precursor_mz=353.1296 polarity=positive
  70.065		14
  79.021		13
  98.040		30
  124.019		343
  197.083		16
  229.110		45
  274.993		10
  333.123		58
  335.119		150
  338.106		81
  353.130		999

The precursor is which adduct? [M+H]+. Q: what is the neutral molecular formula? C20H17FN2O3. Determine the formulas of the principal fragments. 338.106 C19H15FN2O3+; 335.119 C20H16FN2O2+; 124.019 C6H3FNO+. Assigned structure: c1nccc(C(=O)Nc2ccc(-c3cc(OC)ccc3OC)cc2)c1F. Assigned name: Synta66. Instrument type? Orbitrap ID-X. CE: 20% (normalized).
